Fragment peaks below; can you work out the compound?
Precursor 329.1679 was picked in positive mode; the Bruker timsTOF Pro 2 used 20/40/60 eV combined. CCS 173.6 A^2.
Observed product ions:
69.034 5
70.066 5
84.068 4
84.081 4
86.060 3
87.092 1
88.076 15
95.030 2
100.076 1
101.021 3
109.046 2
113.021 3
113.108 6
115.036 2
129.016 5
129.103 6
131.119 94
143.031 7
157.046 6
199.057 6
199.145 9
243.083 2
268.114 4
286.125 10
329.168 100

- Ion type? [M+H]+
- Monoisotopic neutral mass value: 328.1598
- Elemental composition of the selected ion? C16H23F2N2O3+
- Provide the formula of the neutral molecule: C16H22F2N2O3
- Which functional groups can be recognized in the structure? amide, alcohol, tertiary amine, benzene ring, piperazine, aryl fluoride
- Structure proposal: O=C(CCCOc1ccc(F)cc1F)N1CCN(CCO)CC1
